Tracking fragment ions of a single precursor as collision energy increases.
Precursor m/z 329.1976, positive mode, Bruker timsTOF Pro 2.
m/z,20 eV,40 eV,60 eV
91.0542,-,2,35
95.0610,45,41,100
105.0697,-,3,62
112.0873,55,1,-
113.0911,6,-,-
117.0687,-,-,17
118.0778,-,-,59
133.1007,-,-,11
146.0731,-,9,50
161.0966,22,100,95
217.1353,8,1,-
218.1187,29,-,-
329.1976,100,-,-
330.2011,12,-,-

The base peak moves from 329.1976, C18H25N4O2+, at the lowest energy to 95.0610, C5H7N2+, at the highest.
Precursor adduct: [M+H]+
Provide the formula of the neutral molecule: C18H24N4O2
Putative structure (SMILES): CC(NC(=O)CNC(=O)c1ccc(C(C)(C)C)cc1)c1ncc[nH]1
